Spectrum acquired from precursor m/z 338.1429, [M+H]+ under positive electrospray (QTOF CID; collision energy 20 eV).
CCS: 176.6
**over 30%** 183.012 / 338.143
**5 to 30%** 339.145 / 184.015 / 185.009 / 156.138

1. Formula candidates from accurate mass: C7H19ClF3N9O (+0.9 ppm), C17H23NO4S (+2.5 ppm), C12H24ClN5O2S (+5.0 ppm); 50 CHNOPSFCl formulas within 10 ppm
2. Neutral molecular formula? C17H23NO4S
3. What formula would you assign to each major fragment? 183.012 C8H7O3S+, 156.138 C9H18NO+
4. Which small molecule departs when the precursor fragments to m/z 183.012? C9H17NO
5. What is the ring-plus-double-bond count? 7
6. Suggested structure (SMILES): C1(C2CCN(C(=O)c3ccccc3S(C)(=O)=O)CC2)CCOC1
